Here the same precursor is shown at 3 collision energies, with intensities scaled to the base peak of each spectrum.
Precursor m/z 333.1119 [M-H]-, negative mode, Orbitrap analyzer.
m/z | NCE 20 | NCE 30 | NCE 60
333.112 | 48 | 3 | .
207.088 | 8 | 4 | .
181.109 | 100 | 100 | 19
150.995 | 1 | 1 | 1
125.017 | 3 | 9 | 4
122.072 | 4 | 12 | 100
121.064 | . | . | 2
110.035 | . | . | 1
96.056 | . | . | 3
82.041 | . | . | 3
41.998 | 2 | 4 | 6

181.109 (C8H13N4O-) dominates at low energy and 122.072 (C6H8N3-) at high energy.
FRAGMENTS	181.109 C8H13N4O-; 122.072 C6H8N3-
FORMULA	C16H19ClN4O2
SMILES	Cc1nc(C2CCC(CNC(=O)Cc3ccccc3Cl)O2)n[nH]1
